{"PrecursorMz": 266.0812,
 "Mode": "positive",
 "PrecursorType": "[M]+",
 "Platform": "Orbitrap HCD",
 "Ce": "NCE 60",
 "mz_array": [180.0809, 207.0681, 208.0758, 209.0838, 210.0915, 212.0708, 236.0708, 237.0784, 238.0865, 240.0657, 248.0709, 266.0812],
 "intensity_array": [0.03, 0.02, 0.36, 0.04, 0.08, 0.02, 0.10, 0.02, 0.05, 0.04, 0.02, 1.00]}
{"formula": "C16H12NO3+", "smiles": "Oc1cc2c3c(c1)c1cc4c(cc1c[n+]3CC2)OCO4", "name": "Ungeremine"}
